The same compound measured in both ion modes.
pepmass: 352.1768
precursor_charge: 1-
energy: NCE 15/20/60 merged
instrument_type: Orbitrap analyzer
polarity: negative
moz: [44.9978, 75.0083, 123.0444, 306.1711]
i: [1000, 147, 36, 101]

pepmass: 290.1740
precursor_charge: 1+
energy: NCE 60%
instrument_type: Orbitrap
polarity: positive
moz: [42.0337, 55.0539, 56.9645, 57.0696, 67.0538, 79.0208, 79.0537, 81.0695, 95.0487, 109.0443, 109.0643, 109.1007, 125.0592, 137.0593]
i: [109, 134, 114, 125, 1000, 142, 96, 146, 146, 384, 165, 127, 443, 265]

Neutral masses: 307.1786 from 352.1768 as [M+HCOO]-, 307.1773 from 290.1740 as [M+H-H2O]+.
FORMULA	C17H25NO4
FRAGMENTS	from the [M+H-H2O]+ precursor, 137.0593 C8H9O2+, 125.0592 C7H9O2+, 109.0643 C7H9O+, 95.0487 C6H7O+, 67.0538 C5H7+
SMILES	COc1cccc(OCC(=O)NCC(O)C2CCCCC2)c1
